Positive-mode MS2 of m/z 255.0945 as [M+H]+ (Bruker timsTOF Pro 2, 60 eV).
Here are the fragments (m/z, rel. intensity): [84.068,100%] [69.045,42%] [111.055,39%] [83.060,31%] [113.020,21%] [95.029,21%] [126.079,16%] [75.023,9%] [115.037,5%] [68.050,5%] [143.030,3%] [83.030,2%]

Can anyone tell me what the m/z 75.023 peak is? C6H3+. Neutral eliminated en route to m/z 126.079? C6H3F2O. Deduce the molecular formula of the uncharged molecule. C12H12F2N2O2. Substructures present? benzene ring; aryl fluoride. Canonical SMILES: CC(C)c1nnc(COc2cc(F)ccc2F)o1.
